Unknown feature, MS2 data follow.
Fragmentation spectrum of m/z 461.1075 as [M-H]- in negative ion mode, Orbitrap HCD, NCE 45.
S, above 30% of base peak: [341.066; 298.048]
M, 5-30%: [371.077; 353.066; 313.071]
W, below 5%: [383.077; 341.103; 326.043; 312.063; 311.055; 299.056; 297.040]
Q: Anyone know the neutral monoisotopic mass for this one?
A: 462.1162
Q: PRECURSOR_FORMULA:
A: C22H21O11-
Q: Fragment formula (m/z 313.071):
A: C17H13O6-
Q: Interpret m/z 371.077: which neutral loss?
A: C3H6O3
Q: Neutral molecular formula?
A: C22H22O11
Q: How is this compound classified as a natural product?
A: Shikimates and Phenylpropanoids > Flavonoids > Flavones
Q: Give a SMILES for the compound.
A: COc1cc(-c2cc(=O)c3c(O)c(C4OC(CO)C(O)C(O)C4O)c(O)cc3o2)ccc1O
Q: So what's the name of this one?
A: Isoscoparin
